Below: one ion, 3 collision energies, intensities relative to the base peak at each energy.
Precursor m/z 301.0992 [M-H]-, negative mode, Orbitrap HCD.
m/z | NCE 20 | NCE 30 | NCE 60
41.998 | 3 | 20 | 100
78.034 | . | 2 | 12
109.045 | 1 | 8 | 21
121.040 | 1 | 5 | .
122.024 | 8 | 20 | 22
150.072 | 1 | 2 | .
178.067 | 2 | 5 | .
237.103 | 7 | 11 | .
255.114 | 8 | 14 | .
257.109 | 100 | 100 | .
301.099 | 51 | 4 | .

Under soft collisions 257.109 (C15H14FN2O-) leads; under hard collisions 41.998 (CNO-) leads.
{"fragments": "257.109 C15H14FN2O-, 237.103 C15H13N2O-, 122.024 C6H4NO2-, 109.045 C7H6F-, 78.034 C5H4N-, 41.998 CNO-", "formula": "C16H15FN2O3", "smiles": "O=C(NCCCc1cccc(F)c1)c1ccnc(C(=O)O)c1"}
